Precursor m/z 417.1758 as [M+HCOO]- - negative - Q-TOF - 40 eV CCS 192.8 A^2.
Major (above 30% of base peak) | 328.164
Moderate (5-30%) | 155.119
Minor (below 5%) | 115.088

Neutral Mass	372.1773
Precursor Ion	C18H24F3N4O4-
Fragments	328.164 C16H21F3N3O-; 155.119 C8H15N2O-; 115.088 C5H11N2O-
Formula	C17H23F3N4O2
Rdbe	7
Groups	amide; aniline nitrogen; urea; benzene ring; pyrrolidine; trifluoromethyl
Smiles	CCCC(NC(N)=O)C(=O)NC1CCN(c2ccccc2C(F)(F)F)C1
